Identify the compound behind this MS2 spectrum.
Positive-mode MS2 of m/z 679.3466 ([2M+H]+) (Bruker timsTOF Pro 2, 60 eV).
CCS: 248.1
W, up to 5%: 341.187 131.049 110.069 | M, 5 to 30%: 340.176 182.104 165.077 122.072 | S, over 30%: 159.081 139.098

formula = C18H21N5O2
groups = urea, benzene ring, furan
name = 1-[1-(3-methyl-1-benzofuran-2-yl)ethyl]-3-({5H,6H,7H-pyrrolo[2,1-c][1,2,4]triazol-3-yl}methyl)urea
smiles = Cc1c(C(C)NC(=O)NCc2nnc3n2CCC3)oc2ccccc12
